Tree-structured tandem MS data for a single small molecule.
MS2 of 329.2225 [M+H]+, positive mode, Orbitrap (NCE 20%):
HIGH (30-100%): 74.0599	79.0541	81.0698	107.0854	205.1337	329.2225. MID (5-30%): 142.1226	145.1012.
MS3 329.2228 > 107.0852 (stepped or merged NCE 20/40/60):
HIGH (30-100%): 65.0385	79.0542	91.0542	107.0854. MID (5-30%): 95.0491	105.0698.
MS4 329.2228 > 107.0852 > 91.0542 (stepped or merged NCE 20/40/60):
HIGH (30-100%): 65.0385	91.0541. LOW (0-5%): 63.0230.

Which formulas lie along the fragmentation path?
C20H29N2O2+ -(C12H18N2O2)-> C8H11+ -(CH4)-> C7H7+
1. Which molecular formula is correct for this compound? C20H28N2O2
2. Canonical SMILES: CC1(C)CC(NC(=O)NC2CCOC(C3CC3)C2)c2ccccc21
